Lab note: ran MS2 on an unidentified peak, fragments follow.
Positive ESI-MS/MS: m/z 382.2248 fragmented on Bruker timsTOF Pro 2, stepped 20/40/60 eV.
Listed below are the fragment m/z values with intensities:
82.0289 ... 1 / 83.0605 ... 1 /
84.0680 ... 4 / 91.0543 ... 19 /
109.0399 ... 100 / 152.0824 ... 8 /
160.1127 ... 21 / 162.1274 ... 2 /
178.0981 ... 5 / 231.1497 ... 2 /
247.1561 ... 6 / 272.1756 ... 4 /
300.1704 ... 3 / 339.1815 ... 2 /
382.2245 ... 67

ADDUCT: [M+H]+
FRAGMENTS: 160.1127 C11H14N+; 109.0399 C5H5N2O+; 91.0543 C7H7+
DIAGNOSTIC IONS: 91.0543 = benzyl/tropylium
FORMULA: C21H27N5O2
RDBE: 11
SMILES: Cn1cc(C(=O)N2CCN(C3CCCN(Cc4ccccc4)C3=O)CC2)cn1
